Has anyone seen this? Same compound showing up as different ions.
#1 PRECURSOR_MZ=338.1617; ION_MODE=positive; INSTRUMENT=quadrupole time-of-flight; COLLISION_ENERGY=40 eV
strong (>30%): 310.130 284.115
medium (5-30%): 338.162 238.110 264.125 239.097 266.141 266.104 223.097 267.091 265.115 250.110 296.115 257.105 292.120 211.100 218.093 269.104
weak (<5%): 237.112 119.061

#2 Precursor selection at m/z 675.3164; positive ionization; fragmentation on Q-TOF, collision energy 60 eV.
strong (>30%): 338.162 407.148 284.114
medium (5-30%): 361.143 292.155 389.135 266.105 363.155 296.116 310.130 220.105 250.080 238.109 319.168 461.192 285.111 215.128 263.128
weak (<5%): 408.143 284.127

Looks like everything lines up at 337.1544 from 338.1617 as [M+H]+; 337.1546 from 675.3164 as [2M+H]+ neutral.
{"formula": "C18H19N5O2", "fragments": "from the [2M+H]+ precursor, 338.162 C18H20N5O2+, 310.130 C16H16N5O2+, 284.114 C14H14N5O2+, 266.105 C14H12N5O+, 238.109 C13H12N5+", "smiles": "Cc1nn(C)c2nc(C=Cc3cnn(C4CCC4)c3)cc(C(=O)O)c12"}
